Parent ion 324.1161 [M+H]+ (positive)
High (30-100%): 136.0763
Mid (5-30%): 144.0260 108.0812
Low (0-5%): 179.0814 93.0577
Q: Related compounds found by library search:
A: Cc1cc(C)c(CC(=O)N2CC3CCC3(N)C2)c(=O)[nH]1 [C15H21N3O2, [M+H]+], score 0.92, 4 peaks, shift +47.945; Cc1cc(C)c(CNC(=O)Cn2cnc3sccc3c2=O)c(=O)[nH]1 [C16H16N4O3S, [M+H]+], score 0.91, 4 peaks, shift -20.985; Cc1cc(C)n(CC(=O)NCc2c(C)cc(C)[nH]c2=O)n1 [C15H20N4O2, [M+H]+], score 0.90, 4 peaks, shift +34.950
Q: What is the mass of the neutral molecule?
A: 323.1081
Q: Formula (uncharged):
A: C15H15F2N3O3
Q: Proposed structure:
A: Cc1c[nH]c(CNC(=O)c2ccc(OC(F)F)cn2)c(C)c1=O
Q: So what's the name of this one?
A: 5-(difluoromethoxy)-N-[(3,5-dimethyl-4-oxo-1,4-dihydropyridin-2-yl)methyl]pyridine-2-carboxamide
Q: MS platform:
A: Bruker timsTOF Pro 2
Q: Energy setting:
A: 40 eV
Q: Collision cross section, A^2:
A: 175.9
